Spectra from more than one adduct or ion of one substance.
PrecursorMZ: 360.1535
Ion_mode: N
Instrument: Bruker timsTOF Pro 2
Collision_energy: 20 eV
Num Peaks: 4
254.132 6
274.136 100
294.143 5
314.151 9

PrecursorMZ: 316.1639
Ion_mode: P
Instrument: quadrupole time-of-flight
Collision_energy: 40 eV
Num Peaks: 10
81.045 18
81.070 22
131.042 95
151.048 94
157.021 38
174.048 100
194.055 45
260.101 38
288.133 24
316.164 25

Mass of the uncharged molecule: 315.1553 from 360.1535 as [M+HCOO]-, 315.1566 from 316.1639 as [M+H]+.
FORMULA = C15H20F3N3O
FRAGMENTS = from the [M+HCOO]- precursor, 314.151 C15H19F3N3O-, 274.136 C15H17FN3O-
SMILES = O=C(NCC1(C2CCC2)CCC1)c1ccnn1CC(F)(F)F
